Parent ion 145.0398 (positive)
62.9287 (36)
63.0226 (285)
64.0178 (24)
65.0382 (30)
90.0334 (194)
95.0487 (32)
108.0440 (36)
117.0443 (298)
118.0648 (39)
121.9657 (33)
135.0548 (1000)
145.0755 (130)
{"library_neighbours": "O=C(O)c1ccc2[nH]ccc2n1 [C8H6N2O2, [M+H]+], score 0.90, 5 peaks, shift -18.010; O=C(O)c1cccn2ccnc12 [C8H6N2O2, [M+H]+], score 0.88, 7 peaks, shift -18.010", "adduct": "[M+H-H2O]+", "formula": "C8H6N2O2", "smiles": "O=C(O)c1ccc2cc[nH]c2n1", "instrument": "Orbitrap ID-X", "collision_energy": "stepped or merged NCE 20/30/60"}
